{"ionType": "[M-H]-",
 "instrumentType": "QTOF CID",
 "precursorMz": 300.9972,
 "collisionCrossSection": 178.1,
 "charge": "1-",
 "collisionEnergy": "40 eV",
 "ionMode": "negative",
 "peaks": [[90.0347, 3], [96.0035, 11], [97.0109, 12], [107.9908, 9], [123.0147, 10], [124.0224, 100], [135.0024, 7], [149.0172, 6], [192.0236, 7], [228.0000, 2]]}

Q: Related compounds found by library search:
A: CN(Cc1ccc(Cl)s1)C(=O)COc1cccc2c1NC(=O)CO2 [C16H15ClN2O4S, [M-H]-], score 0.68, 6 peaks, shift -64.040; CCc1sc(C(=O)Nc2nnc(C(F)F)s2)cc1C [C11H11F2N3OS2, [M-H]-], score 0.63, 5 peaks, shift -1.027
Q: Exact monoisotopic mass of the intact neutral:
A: 302.0063
Q: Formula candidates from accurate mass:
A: C10H14Cl2FO3P (+1.0 ppm), C10H8ClFN4O2S (+1.4 ppm), C10H11ClN4OS2 (-6.0 ppm), C10H5ClF2N4O3 (+8.8 ppm); 76 CHNOPSFCl formulas within 10 ppm
Q: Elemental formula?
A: C10H11ClN4OS2
Q: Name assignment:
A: 3-[(5-chlorothiophen-2-yl)methyl]-3-methyl-1-(5-methyl-1,3,4-thiadiazol-2-yl)urea
Q: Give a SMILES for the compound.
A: Cc1nnc(NC(=O)N(C)Cc2ccc(Cl)s2)s1
